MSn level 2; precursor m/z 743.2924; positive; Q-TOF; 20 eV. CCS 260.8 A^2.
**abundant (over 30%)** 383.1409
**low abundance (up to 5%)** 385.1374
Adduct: [2M+Na]+
Formula: C19H24N2O3S
